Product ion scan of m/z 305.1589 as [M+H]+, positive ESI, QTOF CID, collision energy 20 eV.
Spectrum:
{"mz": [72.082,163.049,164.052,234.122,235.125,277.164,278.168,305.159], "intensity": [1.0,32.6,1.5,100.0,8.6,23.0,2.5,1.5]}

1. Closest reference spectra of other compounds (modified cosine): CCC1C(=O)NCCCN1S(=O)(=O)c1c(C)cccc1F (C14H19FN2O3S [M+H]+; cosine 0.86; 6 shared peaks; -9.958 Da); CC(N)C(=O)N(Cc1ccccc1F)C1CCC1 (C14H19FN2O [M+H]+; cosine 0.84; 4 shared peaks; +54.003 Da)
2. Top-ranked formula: C13H19F3N4O
3. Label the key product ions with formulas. 277.164 C12H20F3N4+, 234.122 C10H15F3N3+, 163.049 C6H6F3N2+
4. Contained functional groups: lactam; tertiary amine; pyrazole; trifluoromethyl
5. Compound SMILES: CCC1C(=O)NCCCN1Cc1cc(C(F)(F)F)nn1C
